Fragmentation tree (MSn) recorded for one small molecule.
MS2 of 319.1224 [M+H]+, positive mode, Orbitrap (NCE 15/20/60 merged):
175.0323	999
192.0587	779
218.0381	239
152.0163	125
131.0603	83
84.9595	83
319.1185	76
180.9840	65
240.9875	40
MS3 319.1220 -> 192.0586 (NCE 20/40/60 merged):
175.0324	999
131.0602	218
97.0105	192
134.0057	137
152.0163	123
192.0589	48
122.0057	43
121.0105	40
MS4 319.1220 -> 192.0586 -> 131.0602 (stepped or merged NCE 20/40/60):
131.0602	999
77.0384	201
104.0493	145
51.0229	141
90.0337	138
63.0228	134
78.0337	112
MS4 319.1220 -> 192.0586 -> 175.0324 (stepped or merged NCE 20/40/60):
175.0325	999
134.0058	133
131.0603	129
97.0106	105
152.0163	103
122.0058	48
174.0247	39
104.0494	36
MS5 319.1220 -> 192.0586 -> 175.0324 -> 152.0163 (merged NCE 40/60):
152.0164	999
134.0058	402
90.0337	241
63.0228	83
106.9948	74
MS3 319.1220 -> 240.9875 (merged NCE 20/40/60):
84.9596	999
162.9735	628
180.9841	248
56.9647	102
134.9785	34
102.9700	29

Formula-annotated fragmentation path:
C15H19N4O2S+ -(C6H9NO2)-> C9H10N3S+ -(CH3NS)-> C8H7N2+
C15H19N4O2S+ -(C6H9NO2)-> C9H10N3S+ -(H3N)-> C9H7N2S+
formula: C15H18N4O2S
smiles: N(C(=O)NCc1nccnc1-c1cccs1)C1CCOCC1
